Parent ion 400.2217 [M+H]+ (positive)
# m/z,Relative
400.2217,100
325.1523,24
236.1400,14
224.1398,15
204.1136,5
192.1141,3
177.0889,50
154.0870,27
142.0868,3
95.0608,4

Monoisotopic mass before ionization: 399.2131. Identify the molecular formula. C18H25N9O2. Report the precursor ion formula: C18H26N9O2+. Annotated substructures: lactam, methoxy, pyrazole, pyrimidine. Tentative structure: COCCN1C(=O)CC(CNc2nc(N)nc3c2cnn3C)C1c1cnn(C)c1. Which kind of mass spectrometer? Bruker timsTOF Pro 2. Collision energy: 20 eV. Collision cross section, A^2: 196.4.
